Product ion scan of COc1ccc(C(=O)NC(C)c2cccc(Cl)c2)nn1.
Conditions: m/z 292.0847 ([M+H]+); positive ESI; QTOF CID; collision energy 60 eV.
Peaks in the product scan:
BIG PEAKS, above 30% of base peak:
77.0399 [C6H5+] / 81.0434 / 103.0553 [C8H7+] / 104.0628 [C8H8+]
MID-SIZE PEAKS, 5-30%:
72.9847 / 82.0315 / 109.0440 / 139.0299
